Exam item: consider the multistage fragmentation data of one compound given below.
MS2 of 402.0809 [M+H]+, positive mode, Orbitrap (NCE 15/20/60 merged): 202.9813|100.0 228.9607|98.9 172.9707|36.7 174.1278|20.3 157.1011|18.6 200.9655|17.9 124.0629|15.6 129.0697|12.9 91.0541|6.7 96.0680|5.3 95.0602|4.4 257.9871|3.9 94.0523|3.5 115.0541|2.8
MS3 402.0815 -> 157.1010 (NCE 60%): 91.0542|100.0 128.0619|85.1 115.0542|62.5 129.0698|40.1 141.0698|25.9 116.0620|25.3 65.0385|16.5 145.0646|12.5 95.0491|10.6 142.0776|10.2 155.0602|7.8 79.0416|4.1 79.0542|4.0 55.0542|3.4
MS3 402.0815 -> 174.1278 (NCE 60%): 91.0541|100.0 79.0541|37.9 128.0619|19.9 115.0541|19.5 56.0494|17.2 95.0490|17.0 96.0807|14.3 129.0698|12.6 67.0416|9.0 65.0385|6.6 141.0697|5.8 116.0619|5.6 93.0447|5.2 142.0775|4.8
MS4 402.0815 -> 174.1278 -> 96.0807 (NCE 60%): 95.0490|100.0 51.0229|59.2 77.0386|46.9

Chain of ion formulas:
C19H21BrN3O2+ -(C7H8BrN3O2)-> C12H13+
C19H21BrN3O2+ -(C7H5BrN2O2)-> C12H16N+ -(C6H6)-> C6H10N+
Formula: C19H20BrN3O2
Smiles: Cn1cc(Br)cc(NC(=O)N2CC3(CCC3)C2c2ccccc2)c1=O
